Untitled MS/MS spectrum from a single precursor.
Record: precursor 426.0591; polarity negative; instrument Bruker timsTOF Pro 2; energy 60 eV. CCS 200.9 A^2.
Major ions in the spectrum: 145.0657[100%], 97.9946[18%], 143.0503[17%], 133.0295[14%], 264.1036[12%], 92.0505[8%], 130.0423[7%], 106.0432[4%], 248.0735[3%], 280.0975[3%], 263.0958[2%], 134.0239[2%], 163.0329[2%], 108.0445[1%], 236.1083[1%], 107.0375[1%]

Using [M-H]-, the arithmetic 426.0591 + 1.0073 gives 427.0664 Da for M.
Formula: C20H17N3O4S2, +0.8 ppm, RDBE 14 (one of 259 candidates at 10 ppm).
Fragment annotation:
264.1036 C17H14NO2-, loss of C3H2N2O2S2
145.0657 C10H9O-, loss of C10H7N3O3S2
143.0503 C10H7O-, loss of C10H9N3O3S2
97.9946 C3H2N2S-, loss of C17H14NO4S
92.0505 C6H6N-, loss of C14H10N2O4S2
Pieces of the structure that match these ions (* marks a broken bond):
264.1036 *c1ccc(NC(=O)c2c(CC)oc3ccccc23)cc1
145.0657 *c1c(CC)oc2ccccc12
143.0503 *c1c(CC)oc2ccccc12
97.9946 *Nc1nccs1
Candidate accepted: CCc1oc2ccccc2c1C(=O)Nc1ccc(S(=O)(=O)Nc2nccs2)cc1, C20H17N3O4S2.
